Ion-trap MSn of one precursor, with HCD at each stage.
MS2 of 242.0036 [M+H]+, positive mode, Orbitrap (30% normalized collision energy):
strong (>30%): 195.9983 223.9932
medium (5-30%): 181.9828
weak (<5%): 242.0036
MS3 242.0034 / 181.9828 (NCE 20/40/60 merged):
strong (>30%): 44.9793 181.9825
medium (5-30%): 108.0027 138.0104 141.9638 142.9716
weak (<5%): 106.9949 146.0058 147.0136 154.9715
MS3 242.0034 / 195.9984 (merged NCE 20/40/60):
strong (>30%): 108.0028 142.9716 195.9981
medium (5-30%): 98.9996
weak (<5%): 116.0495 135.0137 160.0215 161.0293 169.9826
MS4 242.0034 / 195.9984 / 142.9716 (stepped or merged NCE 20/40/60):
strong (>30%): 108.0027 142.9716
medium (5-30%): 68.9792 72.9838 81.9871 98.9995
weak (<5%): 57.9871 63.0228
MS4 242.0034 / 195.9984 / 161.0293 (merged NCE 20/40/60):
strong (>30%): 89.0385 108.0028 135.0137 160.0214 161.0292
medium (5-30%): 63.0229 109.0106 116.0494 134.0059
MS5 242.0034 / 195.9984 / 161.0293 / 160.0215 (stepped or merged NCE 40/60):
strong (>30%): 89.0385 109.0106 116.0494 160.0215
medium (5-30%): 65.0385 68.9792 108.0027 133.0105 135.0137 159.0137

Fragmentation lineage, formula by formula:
C10H9ClNO2S+, minus C2H4O2 gives C8H5ClNS+
C10H9ClNO2S+, minus CH2O2 gives C9H7ClNS+, minus C3H3N gives C6H4ClS+
C10H9ClNO2S+, minus CH2O2 gives C9H7ClNS+, minus Cl gives C9H7NS+, minus H gives C9H6NS+
Give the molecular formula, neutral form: C10H8ClNO2S
Deduced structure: O=C(O)CCc1nc2cc(Cl)ccc2s1
Name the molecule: 3-(5-chloro-1,3-benzothiazol-2-yl)propanoic acid
